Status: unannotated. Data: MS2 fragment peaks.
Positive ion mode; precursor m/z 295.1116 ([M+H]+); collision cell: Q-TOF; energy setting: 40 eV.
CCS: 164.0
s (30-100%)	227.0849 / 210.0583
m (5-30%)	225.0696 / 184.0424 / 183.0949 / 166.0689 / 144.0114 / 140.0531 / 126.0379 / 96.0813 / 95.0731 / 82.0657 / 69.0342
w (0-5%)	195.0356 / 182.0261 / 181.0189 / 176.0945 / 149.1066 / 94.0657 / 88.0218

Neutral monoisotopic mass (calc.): 294.1038. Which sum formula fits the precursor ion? C14H19N2O3S+. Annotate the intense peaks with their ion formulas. 227.0849 C10H15N2O2S+; 225.0696 C10H13N2O2S+; 210.0583 C10H12NO2S+. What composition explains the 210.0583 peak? C10H12NO2S+. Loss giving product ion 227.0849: C4H4O. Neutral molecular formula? C14H18N2O3S. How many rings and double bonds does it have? 7. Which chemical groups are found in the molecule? carboxylic acid; amide; piperidine; thiazole. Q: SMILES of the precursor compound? Cc1nc(C2CCN(C(=O)C3CC3)CC2)sc1C(=O)O.
